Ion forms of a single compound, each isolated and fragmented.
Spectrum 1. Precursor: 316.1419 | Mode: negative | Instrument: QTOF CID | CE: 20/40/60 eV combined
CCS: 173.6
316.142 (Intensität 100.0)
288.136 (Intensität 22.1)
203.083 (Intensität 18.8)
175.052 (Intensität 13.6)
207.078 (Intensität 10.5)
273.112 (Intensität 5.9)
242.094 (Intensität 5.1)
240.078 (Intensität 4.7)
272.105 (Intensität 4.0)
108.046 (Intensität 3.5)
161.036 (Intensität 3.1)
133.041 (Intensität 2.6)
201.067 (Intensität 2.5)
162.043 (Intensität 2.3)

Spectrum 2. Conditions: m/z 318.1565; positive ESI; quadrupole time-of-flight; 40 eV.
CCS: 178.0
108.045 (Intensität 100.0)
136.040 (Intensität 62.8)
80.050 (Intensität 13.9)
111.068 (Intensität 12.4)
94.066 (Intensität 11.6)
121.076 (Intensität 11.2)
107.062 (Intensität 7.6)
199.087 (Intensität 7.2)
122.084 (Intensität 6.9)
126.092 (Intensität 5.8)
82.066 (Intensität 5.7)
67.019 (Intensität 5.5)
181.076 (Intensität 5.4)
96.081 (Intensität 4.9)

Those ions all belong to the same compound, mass 317.1492 from 316.1419 as [M-H]-, 317.1492 from 318.1565 as [M+H]+.
Question: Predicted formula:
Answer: C15H19N5O3
Question: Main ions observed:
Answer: from the [M+H]+ precursor, 136.040 C7H6NO2+, 121.076 C7H9N2+, 108.045 C6H6NO+, 94.066 C6H8N+, 80.050 C5H6N+
Question: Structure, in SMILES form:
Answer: COC1CN(C(=O)c2cc(C)nc(O)c2)CC1c1cn(C)nn1
Question: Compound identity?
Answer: 4-[(3S,4S)-3-methoxy-4-(1-methyl-1H-1,2,3-triazol-4-yl)pyrrolidine-1-carbonyl]-6-methylpyridin-2-ol
